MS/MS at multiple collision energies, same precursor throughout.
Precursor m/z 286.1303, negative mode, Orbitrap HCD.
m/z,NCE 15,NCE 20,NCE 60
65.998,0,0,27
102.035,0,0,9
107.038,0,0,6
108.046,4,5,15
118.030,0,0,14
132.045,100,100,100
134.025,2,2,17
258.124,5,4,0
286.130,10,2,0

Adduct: [M-H]-
Formula: C14H17N5O2
Smiles: O=C(Nc1ccccc1O)c1cn(C2CCNCC2)nn1
